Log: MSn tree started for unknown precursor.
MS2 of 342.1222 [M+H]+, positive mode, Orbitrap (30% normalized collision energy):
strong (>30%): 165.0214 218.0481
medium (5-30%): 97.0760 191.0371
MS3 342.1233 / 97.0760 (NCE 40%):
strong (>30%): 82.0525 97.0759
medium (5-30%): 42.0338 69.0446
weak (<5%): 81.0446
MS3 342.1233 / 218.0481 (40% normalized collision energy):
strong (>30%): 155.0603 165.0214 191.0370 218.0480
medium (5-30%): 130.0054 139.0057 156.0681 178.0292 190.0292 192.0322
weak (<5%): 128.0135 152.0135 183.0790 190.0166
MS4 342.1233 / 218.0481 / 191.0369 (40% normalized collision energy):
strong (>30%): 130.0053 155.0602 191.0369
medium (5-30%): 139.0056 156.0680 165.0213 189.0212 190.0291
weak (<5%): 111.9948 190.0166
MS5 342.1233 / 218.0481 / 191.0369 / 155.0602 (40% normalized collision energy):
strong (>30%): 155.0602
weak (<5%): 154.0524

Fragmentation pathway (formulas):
C16H17ClN7+, minus C11H8ClN5 gives C5H9N2+
- What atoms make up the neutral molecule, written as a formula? C16H16ClN7
- Proposed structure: CCc1nccn1Cc1cn(Cc2cn3cc(Cl)ccc3n2)nn1
